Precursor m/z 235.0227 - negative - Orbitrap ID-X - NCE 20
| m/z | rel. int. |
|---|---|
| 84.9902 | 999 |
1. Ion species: [M-H]-
2. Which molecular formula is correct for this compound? C9H7F3O4
3. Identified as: 5-methoxy-2-(trifluoromethoxy)benzoic acid
4. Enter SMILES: O(c1ccc(OC)cc1C(=O)O)C(F)(F)F
